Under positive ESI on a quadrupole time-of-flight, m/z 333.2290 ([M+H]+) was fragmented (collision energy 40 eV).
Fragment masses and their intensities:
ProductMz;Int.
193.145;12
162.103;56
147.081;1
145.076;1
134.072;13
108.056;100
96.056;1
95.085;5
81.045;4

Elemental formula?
C18H28N4O2
What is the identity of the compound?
2-cyclohexyl-2-hydroxy-N-methyl-N-[1-(pyridazin-3-yl)piperidin-4-yl]acetamide
Proposed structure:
CN(C(=O)C(O)C1CCCCC1)C1CCN(c2cccnn2)CC1
